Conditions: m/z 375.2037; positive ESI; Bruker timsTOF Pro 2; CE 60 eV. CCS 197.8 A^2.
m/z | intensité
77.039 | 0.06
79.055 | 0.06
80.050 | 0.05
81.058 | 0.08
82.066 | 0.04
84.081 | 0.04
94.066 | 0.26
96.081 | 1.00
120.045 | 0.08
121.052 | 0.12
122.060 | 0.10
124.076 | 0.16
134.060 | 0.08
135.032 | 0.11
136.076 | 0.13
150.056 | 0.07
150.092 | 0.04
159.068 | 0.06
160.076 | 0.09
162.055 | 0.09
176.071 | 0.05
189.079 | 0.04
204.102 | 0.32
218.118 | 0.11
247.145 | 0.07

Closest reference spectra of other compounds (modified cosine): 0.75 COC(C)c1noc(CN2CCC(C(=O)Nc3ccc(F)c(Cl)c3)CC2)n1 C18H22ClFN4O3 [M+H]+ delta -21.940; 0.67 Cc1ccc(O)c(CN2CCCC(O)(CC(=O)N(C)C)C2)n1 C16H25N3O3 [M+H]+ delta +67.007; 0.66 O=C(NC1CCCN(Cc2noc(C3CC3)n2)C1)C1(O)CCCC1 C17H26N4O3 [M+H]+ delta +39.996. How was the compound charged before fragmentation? [M+H]+. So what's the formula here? C19H26N4O4. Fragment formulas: 204.102 C12H14NO2+; 136.076 C8H10NO+; 124.076 C7H10NO+; 96.081 C6H10N+; 94.066 C6H8N+. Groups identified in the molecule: amide, methoxy, tertiary amine, benzene ring, piperidine. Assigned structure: COc1ccccc1NC(=O)C1CCN(Cc2nc(C(C)OC)no2)CC1.
